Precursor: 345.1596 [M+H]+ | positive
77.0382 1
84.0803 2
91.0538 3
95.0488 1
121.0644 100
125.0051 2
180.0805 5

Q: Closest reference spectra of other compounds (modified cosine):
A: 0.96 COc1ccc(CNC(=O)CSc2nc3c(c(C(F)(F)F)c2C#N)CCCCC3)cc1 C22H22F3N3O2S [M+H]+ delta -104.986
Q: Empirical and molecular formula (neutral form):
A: C22H20N2O2
Q: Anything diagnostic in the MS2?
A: 121.0644 = methoxybenzyl, 91.0538 = benzyl/tropylium
Q: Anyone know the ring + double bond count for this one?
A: 14
Q: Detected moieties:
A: lactam, methoxy, primary amine, benzene ring
Q: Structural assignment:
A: c1cccc2c1-c1ccccc1N(Cc1ccc(OC)cc1)C(=O)C2N
Q: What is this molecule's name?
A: 7-Amino-5-(4-methoxybenzyl)-5,7-dihydro-6H-dibenzo[b,d]azepin-6-one
Q: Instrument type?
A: Orbitrap ID-X
Q: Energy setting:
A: NCE 60%
